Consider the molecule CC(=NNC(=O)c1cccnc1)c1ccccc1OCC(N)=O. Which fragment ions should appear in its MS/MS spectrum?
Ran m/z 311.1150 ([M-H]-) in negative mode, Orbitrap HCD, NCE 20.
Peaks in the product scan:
peaks = [(74.024, 100.0), (122.024, 3.9), (131.061, 4.6), (135.043, 2.8), (136.051, 18.6), (174.055, 2.8), (253.109, 8.0), (254.093, 5.2), (293.104, 6.2), (311.114, 32.4)]
